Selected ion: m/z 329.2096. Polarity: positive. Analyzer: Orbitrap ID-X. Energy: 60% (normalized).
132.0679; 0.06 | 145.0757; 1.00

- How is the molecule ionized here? [M]+
- Give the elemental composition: C19H27N3O2
- Annotate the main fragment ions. 145.0757 C9H9N2+; 132.0679 C8H8N2+
- SMILES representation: COCCn1cc(NC(=O)NC2CCCCC2C)c2ccccc21
